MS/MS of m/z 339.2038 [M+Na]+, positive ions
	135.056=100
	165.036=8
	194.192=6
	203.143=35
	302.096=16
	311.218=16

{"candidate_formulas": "C14H29ClN6 (+1.1 ppm), C19H28N2O2 (-1.6 ppm), C14H28F4N2O (+2.5 ppm), C15H24N8 (+6.9 ppm); 11 CHNOPSFCl formulas within 10 ppm", "formula": "C19H28N2O2", "precursor_ion": "C19H28N2NaO2+", "groups": "amide", "smiles": "n1(C2CCCC2)cccc1C(=O)NC1CCOC2(CCCC2)C1", "instrument": "Bruker timsTOF Pro 2", "collision_energy": "40 eV", "ccs": "189.3"}
